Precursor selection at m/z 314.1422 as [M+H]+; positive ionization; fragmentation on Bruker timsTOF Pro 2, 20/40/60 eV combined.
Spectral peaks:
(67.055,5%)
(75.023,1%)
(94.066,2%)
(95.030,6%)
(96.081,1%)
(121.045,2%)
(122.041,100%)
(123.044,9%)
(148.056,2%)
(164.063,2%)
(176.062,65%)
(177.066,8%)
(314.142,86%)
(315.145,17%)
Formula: C16H16FN5O
Smiles: c1cc(-c2n[nH]c(CNC(=O)C3(C#N)CCCC3)n2)ccc1F
Name: 1-cyano-N-{[3-(4-fluorophenyl)-1H-1,2,4-triazol-5-yl]methyl}cyclopentane-1-carboxamide
